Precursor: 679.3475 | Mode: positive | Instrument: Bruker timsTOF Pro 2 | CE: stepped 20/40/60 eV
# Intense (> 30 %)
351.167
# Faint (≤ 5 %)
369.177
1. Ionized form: [2M+Na]+
2. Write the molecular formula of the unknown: C19H24N2O3
3. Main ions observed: 351.167 C19H24N2NaO3+
